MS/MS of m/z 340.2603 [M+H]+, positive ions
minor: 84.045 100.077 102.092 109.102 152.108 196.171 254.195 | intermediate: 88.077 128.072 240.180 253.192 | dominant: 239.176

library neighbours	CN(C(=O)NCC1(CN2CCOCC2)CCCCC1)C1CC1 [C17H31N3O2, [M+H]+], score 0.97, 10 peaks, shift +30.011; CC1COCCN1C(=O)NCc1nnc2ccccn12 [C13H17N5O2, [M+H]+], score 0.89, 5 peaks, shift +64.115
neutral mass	339.2522
formula	C18H33N3O3
rdbe	4
smiles	C1COCCN(C(=O)NCC2(CN3CCOCC3)CCCCC2)C1
instrument	Bruker timsTOF Pro 2
collision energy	40 eV
ccs	179.8
